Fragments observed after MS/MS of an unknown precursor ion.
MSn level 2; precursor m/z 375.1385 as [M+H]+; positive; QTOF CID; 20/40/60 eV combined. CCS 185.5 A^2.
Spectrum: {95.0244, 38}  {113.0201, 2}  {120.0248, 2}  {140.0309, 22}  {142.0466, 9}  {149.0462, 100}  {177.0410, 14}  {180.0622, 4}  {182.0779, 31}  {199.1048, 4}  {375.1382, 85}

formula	C17H16F2N6O2
smiles	O=C(Cn1ncn2nccc2c1=O)NC1CCN(c2ccc(F)cc2F)C1
